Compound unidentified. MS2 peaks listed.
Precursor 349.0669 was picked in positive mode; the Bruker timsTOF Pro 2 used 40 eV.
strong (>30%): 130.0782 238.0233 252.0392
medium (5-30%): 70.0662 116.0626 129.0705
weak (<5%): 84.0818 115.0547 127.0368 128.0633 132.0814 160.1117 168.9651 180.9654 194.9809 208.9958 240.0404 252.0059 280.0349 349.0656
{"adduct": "[M+H]+", "neutral_mass": "348.0586", "diagnostic_ions": "84.0818 = tetrahydropyridinium (piperidine type)", "formula": "C15H17BrN4O", "smiles": "O=C(Cn1ccnn1)N1CCC(c2ccccc2Br)CC1", "name": "1-[4-(2-bromophenyl)piperidin-1-yl]-2-(1H-1,2,3-triazol-1-yl)ethan-1-one"}
